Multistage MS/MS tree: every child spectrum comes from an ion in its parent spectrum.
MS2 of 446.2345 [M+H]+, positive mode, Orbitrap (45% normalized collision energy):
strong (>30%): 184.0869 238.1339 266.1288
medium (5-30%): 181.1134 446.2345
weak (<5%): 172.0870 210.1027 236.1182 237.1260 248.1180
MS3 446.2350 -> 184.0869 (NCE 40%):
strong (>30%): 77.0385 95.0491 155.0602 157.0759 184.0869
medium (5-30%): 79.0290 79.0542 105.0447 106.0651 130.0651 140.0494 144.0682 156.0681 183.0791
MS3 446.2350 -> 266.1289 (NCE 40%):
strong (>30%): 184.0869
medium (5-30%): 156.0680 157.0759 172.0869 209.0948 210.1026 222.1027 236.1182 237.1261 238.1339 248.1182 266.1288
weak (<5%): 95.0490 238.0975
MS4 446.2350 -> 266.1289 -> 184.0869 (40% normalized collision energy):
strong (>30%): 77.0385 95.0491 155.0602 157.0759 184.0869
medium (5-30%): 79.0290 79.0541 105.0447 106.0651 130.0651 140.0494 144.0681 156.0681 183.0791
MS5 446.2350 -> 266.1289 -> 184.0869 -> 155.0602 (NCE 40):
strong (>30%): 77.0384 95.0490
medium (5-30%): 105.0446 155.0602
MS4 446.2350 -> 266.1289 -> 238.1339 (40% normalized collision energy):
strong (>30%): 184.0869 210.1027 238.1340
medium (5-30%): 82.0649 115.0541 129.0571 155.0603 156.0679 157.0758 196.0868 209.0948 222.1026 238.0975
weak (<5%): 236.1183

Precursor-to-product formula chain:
C26H29FN5O+ -(C15H19FN2O)-> C11H10N3+
C26H29FN5O+ -(C10H13FN2)-> C16H16N3O+ -(C5H6O)-> C11H10N3+ -(CH3N)-> C10H7N2+
C26H29FN5O+ -(C10H13FN2)-> C16H16N3O+ -(CO)-> C15H16N3+
{"formula": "C26H28FN5O", "smiles": "O=C(C1CCN(c2ccc(-c3ccccc3)nn2)CC1)N1CCN(c2ccccc2F)CC1"}
